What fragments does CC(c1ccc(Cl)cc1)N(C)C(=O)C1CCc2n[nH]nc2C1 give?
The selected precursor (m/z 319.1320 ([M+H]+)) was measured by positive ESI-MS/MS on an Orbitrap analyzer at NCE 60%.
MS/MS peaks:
1) m/z 139.031 (I=69)
2) m/z 122.060 (I=2)
3) m/z 105.044 (I=2)
4) m/z 104.062 (I=4)
5) m/z 103.054 (I=100)
6) m/z 96.080 (I=24)
7) m/z 95.049 (I=11)
8) m/z 94.065 (I=13)
9) m/z 81.057 (I=3)
10) m/z 79.054 (I=23)
11) m/z 77.038 (I=4)
12) m/z 69.070 (I=3)
13) m/z 67.054 (I=4)
14) m/z 58.028 (I=15)
